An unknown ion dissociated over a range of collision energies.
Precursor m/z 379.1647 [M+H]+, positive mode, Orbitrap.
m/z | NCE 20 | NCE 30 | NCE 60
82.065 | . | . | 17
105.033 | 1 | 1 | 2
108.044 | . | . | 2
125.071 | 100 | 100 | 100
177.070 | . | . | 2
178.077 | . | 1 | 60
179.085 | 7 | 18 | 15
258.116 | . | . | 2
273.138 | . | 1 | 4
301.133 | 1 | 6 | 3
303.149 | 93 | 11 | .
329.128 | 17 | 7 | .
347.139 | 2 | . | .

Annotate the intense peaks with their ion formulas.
329.128 C21H17N2O2+; 303.149 C20H19N2O+; 179.085 C14H11+; 178.077 C14H10+; 125.071 C6H9N2O+
Deduce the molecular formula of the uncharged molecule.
C22H22N2O4
What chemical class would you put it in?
Benzene and substituted derivatives / Diphenylmethanes
So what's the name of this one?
Ambrisentan
Tentative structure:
COC(c1ccccc1)(c1ccccc1)C(Oc1nc(C)cc(C)n1)C(=O)O
